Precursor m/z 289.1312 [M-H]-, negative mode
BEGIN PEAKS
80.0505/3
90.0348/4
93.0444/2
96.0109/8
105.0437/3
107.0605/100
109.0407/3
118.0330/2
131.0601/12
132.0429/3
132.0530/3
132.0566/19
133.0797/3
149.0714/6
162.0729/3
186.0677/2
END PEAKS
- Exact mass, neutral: 290.1379
- Candidate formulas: C9H21F3N4OS (-1.2 ppm), C14H18N4O3 (+2.0 ppm), C10H22F3N2O2P (+4.7 ppm), C8H20F2N4O5 (-5.9 ppm), C14H18F4N2 (-7.4 ppm); 18 CHNOPSFCl formulas within 10 ppm
- Formula: C14H18N4O3
- Precursor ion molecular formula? C14H17N4O3-
- Known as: rac-(5R,7S)-5,7-dimethyl-N-[(3-methyl-1,2-oxazol-5-yl)methyl]-1H,4H,5H,7H-pyrano[3,4-c]pyrazole-3-carboxamide
- Which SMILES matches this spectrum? Cc1cc(CNC(=O)c2n[nH]c3c2CC(C)OC3C)on1
- MS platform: Bruker timsTOF Pro 2
- Which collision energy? 60 eV
- CCS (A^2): 174.7
